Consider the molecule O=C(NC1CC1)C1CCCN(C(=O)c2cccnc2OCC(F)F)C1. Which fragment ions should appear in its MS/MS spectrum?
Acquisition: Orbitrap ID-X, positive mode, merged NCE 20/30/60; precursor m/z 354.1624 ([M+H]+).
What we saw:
112.0391 4
114.0348 8
124.0191 5
140.0340 5
151.1229 5 C9H15N2+
166.0298 7 C8H5FNO2+
184.0404 11
186.0361 100 C8H6F2NO2+
204.0467 12
269.1097 8 C13H15F2N2O2+
297.1044 39 C14H15F2N2O3+
354.1614 10 C17H22F2N3O3+
